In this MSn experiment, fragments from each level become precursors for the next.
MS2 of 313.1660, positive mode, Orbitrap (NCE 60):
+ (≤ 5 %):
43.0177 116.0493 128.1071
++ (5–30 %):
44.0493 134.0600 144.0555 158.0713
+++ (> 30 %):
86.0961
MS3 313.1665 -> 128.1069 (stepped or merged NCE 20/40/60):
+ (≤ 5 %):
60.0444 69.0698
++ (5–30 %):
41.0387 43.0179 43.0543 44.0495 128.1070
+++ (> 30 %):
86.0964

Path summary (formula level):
C17H21N4O2+ -(C10H7N3O)-> C7H14NO+
ADDUCT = [M+H]+
FORMULA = C17H20N4O2
SMILES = CC(=O)NC(CC(C)C)c1nc(-c2ccc3[nH]ccc3c2)no1
